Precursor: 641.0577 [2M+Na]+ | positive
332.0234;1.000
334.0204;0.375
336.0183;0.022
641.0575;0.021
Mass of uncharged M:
309.0339
Neutral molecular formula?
C13H12ClN3O2S
MS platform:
Bruker timsTOF Pro 2
Which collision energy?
20 eV
Collision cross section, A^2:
248.9
